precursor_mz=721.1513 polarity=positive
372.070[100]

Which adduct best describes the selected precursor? [2M+Na]+. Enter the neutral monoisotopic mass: 349.0809. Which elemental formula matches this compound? C15H13F2N5OS. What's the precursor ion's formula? C30H26F4N10NaO2S2+. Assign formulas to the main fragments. 372.070 C15H13F2N5NaOS+. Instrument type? Bruker timsTOF Pro 2. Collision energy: 20 eV. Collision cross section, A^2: 262.1.
